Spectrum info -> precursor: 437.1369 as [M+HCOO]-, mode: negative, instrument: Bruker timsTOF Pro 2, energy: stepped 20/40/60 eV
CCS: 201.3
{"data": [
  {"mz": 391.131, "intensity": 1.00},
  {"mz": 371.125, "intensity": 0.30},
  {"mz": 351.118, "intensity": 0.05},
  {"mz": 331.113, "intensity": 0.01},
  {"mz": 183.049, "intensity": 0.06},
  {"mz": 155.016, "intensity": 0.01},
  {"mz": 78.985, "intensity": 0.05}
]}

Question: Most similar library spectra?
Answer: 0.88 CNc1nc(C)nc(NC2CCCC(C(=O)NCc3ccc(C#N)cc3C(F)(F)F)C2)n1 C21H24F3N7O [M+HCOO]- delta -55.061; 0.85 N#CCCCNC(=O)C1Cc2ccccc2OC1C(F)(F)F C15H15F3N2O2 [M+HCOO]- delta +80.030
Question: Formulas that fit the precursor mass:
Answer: C17H23F3N2O3S (+1.4 ppm), C11H28N4O7S2 (-3.2 ppm), C10H26FN6O5PS (-5.1 ppm), C15H31ClFO4PS (+8.6 ppm); 149 CHNOPSFCl formulas within 10 ppm
Question: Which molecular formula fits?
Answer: C17H23F3N2O3S
Question: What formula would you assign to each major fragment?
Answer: 391.131 C17H22F3N2O3S-; 371.125 C17H21F2N2O3S-; 183.049 C9H11O2S-
Question: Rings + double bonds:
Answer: 6
Question: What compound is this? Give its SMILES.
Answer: CCc1ccc(C(=O)NC2CCCN(CC(F)(F)F)C2)cc1S(C)(=O)=O
